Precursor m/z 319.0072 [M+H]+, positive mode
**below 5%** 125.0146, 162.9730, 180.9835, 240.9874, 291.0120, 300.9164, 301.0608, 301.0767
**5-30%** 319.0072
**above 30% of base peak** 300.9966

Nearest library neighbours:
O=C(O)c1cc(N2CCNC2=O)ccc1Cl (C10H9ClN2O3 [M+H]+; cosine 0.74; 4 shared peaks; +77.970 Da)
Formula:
C14H11BrN2O2
Compound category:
Indolines
SMILES:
O=C1Nc2ccc(Br)cc2C1(O)Cc1ccccn1
Instrument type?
Orbitrap ID-X
Energy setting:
20% (normalized)
